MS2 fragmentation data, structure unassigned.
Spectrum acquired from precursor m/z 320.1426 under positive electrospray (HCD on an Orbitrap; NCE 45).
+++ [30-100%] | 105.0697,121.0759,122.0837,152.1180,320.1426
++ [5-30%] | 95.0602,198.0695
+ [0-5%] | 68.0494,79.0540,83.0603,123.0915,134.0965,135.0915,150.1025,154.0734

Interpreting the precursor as [M+H]+ gives M = 320.1426 - 1.0073, i.e. 319.1353 Da.
At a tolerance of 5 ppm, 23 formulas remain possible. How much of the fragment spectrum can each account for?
C16H21N3O2S -0.4 ppm, 100%
C11H22ClN7S +2.3 ppm, 100%
C13H19F2N3O4 +3.0 ppm, 100%
Peak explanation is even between C16H21N3O2S and C11H22ClN7S. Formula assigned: C16H21N3O2S (-0.4 ppm, RDBE 8).
What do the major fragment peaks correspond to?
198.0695 C8H12N3OS+, loss of C8H10O
152.1180 C8H14N3+, loss of C8H8O2S
150.1025 C8H12N3+, loss of C8H10O2S
122.0837 C7H10N2+, loss of C9H12NO2S
121.0759 C7H9N2+, loss of C9H13NO2S
105.0697 C8H9+, loss of C8H13N3O2S
95.0602 C5H7N2+, loss of C11H15NO2S
Pieces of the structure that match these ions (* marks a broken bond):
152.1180 *N1CC(Cn2cc(C)cn2)C1
150.1025 *N1CC(Cn2cc(C)cn2)C1
105.0697 *CCc1ccccc1
95.0602 *Cn1cc(C)cn1
Solution: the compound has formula C16H21N3O2S and SMILES Cc1cnn(CC2CN(S(=O)(=O)CCc3ccccc3)C2)c1.
